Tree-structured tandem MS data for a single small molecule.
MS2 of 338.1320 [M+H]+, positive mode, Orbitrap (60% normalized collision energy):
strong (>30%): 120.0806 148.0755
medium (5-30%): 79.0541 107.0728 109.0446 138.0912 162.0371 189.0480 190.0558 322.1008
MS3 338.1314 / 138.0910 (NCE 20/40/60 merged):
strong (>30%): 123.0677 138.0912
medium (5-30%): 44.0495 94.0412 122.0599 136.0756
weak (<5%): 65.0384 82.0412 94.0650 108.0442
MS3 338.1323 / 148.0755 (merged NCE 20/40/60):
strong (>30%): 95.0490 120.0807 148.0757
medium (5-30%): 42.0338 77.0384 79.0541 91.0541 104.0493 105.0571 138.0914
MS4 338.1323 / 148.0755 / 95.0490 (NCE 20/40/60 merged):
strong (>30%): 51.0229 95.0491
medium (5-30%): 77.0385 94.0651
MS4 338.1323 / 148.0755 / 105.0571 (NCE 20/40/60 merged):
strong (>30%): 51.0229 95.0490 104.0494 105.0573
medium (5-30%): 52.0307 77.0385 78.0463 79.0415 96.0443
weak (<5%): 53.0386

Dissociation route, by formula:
C19H20N3OS+, minus C10H10N2S gives C9H10NO+, minus C3H3N gives C6H7O+
C19H20N3OS+, minus C10H10N2S gives C9H10NO+, minus C2H3O gives C7H7N+
{"formula": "C19H19N3OS", "smiles": "O=C(NCc1ccnc(-c2ccsc2)c1)c1cccc(N(C)C)c1"}
